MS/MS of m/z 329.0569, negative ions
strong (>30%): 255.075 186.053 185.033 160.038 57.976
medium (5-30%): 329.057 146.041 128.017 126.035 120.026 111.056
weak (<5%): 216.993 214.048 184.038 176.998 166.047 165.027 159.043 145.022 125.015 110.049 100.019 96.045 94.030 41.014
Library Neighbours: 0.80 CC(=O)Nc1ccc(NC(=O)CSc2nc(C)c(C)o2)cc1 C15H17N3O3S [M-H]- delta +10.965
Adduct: [M-H]-
Neutral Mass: 330.0650
Candidate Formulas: C14H13F3N2O2S (-2.4 ppm), C13H16Cl2N4O2 (-2.6 ppm), C9H16F5O5P (-4.2 ppm); 50 CHNOPSFCl formulas within 5 ppm
Formula: C14H13F3N2O2S
Fragments: 186.053 C9H7F3N-; 160.038 C7H5F3N-; 128.017 C5H6NOS-; 120.026 C7H3FN-; 57.976 CNS-
Smiles: C(Sc1nc(C)c(C)o1)C(=O)Nc1cccc(C(F)(F)F)c1
Instrument: Orbitrap ID-X, MSn scans merged into one pseudo-MS2
Collision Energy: NCE 20/30/40/60 merged
